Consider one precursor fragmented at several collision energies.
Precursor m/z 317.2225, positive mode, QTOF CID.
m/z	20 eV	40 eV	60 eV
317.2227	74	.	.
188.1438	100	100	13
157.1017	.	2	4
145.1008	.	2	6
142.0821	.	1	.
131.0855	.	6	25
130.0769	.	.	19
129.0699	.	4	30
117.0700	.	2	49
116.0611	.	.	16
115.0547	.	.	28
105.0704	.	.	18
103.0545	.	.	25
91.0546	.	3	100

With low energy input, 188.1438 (C13H18N+) is the prominent product ion; with high energy input, 91.0546 (C7H7+) is.
Which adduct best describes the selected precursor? [M+H]+. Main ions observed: 188.1438 C13H18N+; 131.0855 C10H11+; 130.0769 C10H10+; 129.0699 C10H9+; 117.0700 C9H9+; 116.0611 C9H8+; 115.0547 C9H7+; 105.0704 C8H9+. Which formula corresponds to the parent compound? C19H28N2O2. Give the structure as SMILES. O=C(CCN1CCCC(c2ccccc2)CC1)N1CCOCC1.
